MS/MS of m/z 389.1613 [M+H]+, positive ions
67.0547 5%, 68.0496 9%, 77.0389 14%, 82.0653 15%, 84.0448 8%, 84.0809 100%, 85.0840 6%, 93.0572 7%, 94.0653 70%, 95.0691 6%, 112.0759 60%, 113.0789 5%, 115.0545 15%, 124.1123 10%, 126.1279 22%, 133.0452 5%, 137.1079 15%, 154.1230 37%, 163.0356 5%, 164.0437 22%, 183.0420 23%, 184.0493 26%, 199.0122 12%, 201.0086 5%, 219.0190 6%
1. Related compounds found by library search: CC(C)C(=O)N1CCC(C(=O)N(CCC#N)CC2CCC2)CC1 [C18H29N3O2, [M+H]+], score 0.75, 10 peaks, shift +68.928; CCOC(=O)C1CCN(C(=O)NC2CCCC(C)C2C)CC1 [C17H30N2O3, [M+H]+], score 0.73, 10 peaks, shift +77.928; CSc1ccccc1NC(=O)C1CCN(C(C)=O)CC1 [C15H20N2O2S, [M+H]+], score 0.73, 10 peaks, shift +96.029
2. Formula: C19H24ClF3N2O
3. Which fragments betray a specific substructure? 84.0809 = tetrahydropyridinium (piperidine type), 77.0389 = phenyl
4. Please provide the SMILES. C(C)(C)N1CCC(C(=O)NC2(c3cc(C(F)(F)F)ccc3Cl)CC2)CC1
5. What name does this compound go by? N-{1-[2-chloro-5-(trifluoromethyl)phenyl]cyclopropyl}-1-(propan-2-yl)piperidine-4-carboxamide
6. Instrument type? Bruker timsTOF Pro 2
7. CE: 60 eV
8. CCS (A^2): 184.6
